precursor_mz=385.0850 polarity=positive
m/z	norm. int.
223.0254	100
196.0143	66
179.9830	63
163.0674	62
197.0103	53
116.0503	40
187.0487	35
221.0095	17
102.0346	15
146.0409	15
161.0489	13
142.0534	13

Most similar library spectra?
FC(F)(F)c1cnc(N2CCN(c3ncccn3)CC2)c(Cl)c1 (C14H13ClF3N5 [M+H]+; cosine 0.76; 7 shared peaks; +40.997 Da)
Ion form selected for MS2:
[M+H]+
Neutral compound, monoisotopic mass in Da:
384.0765
Possible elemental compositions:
C17H18F2N2O2S2 (-0.1 ppm), C14H14ClF5N4O (+0.2 ppm), C12H10F6N6O2 (+2.0 ppm), C17H13ClF4N4 (+3.2 ppm), C15H23F2O3PS2 (-4.4 ppm); 194 CHNOPSFCl formulas within 10 ppm
What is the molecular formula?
C17H13ClF4N4
What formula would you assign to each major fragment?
223.0254 C8H7ClF3N2+, 221.0095 C8H5ClF3N2+, 197.0103 C6H5ClF3N2+, 179.9830 C6H2ClF3N+, 163.0674 C9H8FN2+, 146.0409 C9H5FN+, 116.0503 C8H6N+, 102.0346 C7H4N+
What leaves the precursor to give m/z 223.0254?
C9H7FN2
Enter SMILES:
N#Cc1ccc(N2CCN(c3ncc(C(F)(F)F)cc3Cl)CC2)c(F)c1
Instrument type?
Bruker timsTOF Pro 2
Energy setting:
60 eV
CCS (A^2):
185.9
